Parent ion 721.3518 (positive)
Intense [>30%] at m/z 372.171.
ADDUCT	[2M+Na]+
FORMULA	C18H27N3O2S
INSTRUMENT	Bruker timsTOF Pro 2
COLLISION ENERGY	40 eV
CCS	276.6
